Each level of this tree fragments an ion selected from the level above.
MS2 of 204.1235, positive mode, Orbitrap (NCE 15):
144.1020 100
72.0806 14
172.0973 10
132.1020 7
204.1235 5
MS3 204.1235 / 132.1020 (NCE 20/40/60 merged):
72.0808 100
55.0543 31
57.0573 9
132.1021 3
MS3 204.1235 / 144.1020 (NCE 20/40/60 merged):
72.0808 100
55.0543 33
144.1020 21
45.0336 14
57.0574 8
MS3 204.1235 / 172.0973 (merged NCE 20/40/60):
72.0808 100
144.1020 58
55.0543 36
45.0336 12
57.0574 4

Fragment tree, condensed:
C9H18NO4+, minus C3H4O2 gives C6H14NO2+
C9H18NO4+, minus C2H4O2 gives C7H14NO2+
C9H18NO4+, minus CH4O gives C8H14NO3+
How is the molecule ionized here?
[M+H]+
Molecular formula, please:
C9H17NO4
Which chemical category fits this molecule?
Amino acids, peptides, and analogues
Structure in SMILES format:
COC(=O)C(NC(=O)C(C)O)C(C)C
